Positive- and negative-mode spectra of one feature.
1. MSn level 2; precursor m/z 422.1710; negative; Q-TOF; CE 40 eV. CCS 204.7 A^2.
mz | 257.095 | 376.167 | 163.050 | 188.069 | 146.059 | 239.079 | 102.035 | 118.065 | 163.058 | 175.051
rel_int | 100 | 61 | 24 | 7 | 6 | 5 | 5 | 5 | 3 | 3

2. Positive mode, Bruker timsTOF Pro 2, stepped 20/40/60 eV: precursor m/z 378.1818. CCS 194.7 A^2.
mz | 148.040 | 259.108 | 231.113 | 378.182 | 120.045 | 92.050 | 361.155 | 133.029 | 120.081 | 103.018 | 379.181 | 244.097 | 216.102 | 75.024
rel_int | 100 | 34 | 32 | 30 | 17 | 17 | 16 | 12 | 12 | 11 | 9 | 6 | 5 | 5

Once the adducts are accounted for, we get 377.1728 from 422.1710 as [M+HCOO]-, 377.1745 from 378.1818 as [M+H]+.
Based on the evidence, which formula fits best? C22H23N3O3. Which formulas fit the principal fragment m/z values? from the [M+HCOO]- precursor, 376.167 C22H22N3O3-, 257.095 C14H13N2O3-, 163.050 C8H7N2O2-, 118.065 C8H8N-, 102.035 C7H4N-. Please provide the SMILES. NC(=O)c1cccc(C(=O)N2CCC(C(=O)N3CCc4ccccc43)CC2)c1.
